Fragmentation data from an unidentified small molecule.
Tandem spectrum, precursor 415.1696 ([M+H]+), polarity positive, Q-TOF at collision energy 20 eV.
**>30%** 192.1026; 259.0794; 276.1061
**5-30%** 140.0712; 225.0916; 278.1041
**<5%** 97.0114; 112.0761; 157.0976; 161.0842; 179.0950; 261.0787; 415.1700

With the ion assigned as [M+H]+, the free molecule has mass 415.1696 - 1.0073 = 414.1623.
Mass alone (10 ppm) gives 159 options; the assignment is C22H26N2O4S, error +2.4 ppm, RDBE 11.
Consistent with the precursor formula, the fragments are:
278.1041 C17H14N2O2+, loss of C5H13O2S
276.1061 C15H18NO2S+, loss of C7H9NO2
259.0794 C15H15O2S+, loss of C7H12N2O2
192.1026 C11H14NO2+, loss of C11H13NO2S
140.0712 C7H10NO2+, loss of C15H17NO2S
Fragment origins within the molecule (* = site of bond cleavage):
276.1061 *N1CCc2cc(OC)c(OC)cc2C1c1cccs1
259.0794 *CCc1cc(OC)c(OC)cc1C(*)c1cccs1
192.1026 *C1c2cc(OC)c(OC)cc2CCN1*
140.0712 *C(=O)CNC(=O)C1CCC1
These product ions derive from COc1cc2c(cc1OC)C(c1cccs1)N(C(=O)CNC(=O)C1CCC1)CC2, molecular formula C22H26N2O4S.
